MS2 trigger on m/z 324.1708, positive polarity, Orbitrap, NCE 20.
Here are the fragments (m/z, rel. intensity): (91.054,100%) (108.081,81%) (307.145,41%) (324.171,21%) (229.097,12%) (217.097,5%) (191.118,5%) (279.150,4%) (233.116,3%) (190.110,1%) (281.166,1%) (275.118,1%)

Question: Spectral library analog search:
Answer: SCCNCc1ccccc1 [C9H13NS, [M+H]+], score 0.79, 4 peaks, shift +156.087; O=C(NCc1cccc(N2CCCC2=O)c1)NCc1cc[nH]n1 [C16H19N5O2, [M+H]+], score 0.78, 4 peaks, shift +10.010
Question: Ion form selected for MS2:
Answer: [M+H]+
Question: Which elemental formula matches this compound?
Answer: C19H21N3O2
Question: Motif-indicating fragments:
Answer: 91.054 = benzyl/tropylium
Question: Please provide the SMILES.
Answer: COCCn1ccc2c(NC(=O)NCc3ccccc3)cccc21
Question: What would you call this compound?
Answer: 1-benzyl-3-(1-(2-methoxyethyl)-1H-indol-4-yl)urea
